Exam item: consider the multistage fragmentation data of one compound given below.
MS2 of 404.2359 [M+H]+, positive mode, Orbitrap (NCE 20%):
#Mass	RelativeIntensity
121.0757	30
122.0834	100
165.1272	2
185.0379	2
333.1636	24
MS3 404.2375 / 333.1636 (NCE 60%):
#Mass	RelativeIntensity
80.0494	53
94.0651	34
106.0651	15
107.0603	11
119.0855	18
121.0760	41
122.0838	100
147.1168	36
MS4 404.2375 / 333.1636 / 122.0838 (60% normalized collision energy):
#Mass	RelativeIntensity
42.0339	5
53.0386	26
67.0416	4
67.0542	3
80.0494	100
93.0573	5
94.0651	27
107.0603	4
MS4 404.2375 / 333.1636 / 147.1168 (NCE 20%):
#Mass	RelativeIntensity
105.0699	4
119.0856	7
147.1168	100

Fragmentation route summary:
C22H34N3O2S+, minus C4H9N gives C18H25N2O2S+, minus C11H15O2S gives C7H10N2+
C22H34N3O2S+, minus C4H9N gives C18H25N2O2S+, minus C7H10N2O2S gives C11H15+
Question: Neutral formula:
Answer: C22H33N3O2S
Question: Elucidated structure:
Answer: C1CCCN1C(CNS(=O)(=O)c1c(C)c(C)c(C)c(C)c1C)c1cccn1C
